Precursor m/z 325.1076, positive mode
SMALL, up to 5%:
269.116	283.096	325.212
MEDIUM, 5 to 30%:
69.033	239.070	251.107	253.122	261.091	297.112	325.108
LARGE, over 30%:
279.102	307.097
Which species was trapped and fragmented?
[M+H-2H2O]+
Monoisotopic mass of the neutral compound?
360.1209
Candidate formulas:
C15H16F4N4O2 (+1.4 ppm), C19H20O7 (+1.5 ppm), C16H21FO8 (-1.6 ppm), C10H17ClF4N8 (+3.8 ppm), C10H25N4O6PS (-5.0 ppm); 51 CHNOPSFCl formulas within 5 ppm
Elemental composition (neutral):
C19H20O7
Identify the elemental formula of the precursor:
C19H17O5+
How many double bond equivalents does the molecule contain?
10
Substructure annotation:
ketone, phenol, alcohol, benzene ring, epoxide
Which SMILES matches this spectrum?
c1(O)cccc2c1C(O)C13OC1(C2=O)C1C(=O)CC(C)CC1(O)CC3O
Instrument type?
Orbitrap ID-X
Collision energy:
NCE 20%
